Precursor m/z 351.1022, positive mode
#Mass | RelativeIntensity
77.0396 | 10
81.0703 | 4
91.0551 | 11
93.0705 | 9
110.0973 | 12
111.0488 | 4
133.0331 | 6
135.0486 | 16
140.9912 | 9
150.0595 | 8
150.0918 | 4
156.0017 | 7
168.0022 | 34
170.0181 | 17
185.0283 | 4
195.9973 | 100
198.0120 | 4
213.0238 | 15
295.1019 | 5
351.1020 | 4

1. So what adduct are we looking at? [M+H]+
2. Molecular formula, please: C16H16ClFN4O2
3. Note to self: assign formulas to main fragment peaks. 110.0973 C7H12N+; 81.0703 C6H9+
4. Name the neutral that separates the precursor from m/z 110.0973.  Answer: C9H5ClFN3O2
5. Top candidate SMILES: O=C(NC1CC(O)C12CCC2)c1cn(-c2cccc(Cl)c2F)nn1
6. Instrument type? Bruker timsTOF Pro 2
7. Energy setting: stepped 20/40/60 eV
8. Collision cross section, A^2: 184.2
